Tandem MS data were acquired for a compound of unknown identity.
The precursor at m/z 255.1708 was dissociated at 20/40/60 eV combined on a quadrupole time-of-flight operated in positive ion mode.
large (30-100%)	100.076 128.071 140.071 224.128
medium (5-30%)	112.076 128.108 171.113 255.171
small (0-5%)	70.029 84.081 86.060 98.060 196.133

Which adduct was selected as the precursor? [M+H]+. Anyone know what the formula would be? C13H22N2O3. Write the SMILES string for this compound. CNC(=O)CCCC(=O)N1CCOCC1C1CC1.
